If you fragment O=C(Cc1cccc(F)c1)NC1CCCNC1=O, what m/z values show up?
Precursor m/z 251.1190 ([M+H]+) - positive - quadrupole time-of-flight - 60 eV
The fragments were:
strong (>30%): 83.030 109.046 [C7H6F+]
medium (5-30%): 70.066 [C4H8N+] 98.061 [C5H8NO+]
weak (<5%): 89.039 [C7H5+] 97.076 [C5H9N2+]
